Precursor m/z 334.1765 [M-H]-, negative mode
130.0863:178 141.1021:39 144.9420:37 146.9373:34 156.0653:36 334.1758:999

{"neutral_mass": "335.1845", "formula": "C17H25N3O4", "fragments": "156.0653 C7H10NO3-, 130.0863 C6H12NO2-", "rdbe": "7", "smiles": "CC(C)CC(NC(=O)Cn1nc2c(cc1=O)CCCCC2)C(=O)O", "instrument": "Orbitrap ID-X", "collision_energy": "20% (normalized)"}
